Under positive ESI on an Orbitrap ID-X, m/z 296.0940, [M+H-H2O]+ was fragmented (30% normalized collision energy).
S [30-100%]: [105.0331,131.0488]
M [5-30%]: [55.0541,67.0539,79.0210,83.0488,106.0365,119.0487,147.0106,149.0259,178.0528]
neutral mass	313.0984
precursor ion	C14H18NO4S+
fragments	131.0488 C9H7O+, 119.0487 C8H7O+, 105.0331 C7H5O+
diagnostic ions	105.0331 = benzoyl
formula	C14H19NO5S
rdbe	6
groups	carboxylic acid, sulfonamide, benzene ring
smiles	C1COC(CS(=O)(=O)NCCc2ccc(C(=O)O)cc2)C1
